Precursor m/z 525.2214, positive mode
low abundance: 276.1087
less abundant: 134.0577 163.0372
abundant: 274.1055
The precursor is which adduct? [2M+Na]+. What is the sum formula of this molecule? C13H17NO4. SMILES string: Cc1cc(C)c(C(=O)N2CCCC2CC(=O)O)o1. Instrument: Bruker timsTOF Pro 2. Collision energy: 40 eV. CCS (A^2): 224.4.
